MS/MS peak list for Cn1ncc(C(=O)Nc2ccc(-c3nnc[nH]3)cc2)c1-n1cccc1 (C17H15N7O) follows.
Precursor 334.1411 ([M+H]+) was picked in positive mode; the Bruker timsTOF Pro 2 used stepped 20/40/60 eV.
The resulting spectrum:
+++ (>30%): m/z 334.142 / 174.067
++ (5-30%): m/z 119.061 / 92.050
+ (<5%): m/z 162.068 / 161.082 / 159.043 / 117.051 / 105.046 / 104.049 / 103.042 / 93.046
Collision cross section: 186.3
